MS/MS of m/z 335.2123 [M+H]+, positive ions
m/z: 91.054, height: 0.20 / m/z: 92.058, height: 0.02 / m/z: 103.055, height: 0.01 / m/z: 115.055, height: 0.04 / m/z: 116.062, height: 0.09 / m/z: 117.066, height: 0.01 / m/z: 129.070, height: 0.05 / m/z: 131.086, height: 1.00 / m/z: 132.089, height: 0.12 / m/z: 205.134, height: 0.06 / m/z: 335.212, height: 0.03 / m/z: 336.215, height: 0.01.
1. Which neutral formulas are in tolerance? C9H25F3N8O2 (-0.7 ppm), C22H26N2O (+1.5 ppm), C19H30N2OS (-8.6 ppm), C15H31N2O4P (+8.6 ppm); 19 CHNOPSFCl formulas within 10 ppm
2. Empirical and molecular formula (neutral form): C22H26N2O
3. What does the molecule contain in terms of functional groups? lactam; secondary amine; benzene ring
4. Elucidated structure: O=C1CC(CNCc2ccc3c(c2)CCC3)CN1Cc1ccccc1
5. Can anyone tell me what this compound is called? 1-benzyl-4-({[(2,3-dihydro-1H-inden-5-yl)methyl]amino}methyl)pyrrolidin-2-one
6. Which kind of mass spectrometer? Bruker timsTOF Pro 2
7. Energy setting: stepped 20/40/60 eV
8. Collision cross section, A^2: 180.8
